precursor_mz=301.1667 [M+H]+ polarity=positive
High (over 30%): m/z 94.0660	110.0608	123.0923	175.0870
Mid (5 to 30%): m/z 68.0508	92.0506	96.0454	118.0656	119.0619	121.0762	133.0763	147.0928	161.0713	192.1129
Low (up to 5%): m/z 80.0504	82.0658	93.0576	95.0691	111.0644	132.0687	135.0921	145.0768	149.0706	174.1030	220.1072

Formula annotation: C16H20N4O2. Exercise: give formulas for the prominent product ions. 175.0870 C10H11N2O+; 123.0923 C7H11N2+; 110.0608 C6H8NO+; 94.0660 C6H8N+; 92.0506 C6H6N+. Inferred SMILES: Cc1noc(C)c1CNC1CC(=O)N(C)C1c1cccnc1. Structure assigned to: (4R,5S)-4-{[(3,5-dimethyl-1,2-oxazol-4-yl)methyl]amino}-1-methyl-5-(pyridin-3-yl)pyrrolidin-2-one. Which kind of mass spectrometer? Bruker timsTOF Pro 2. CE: 40 eV. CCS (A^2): 167.8.
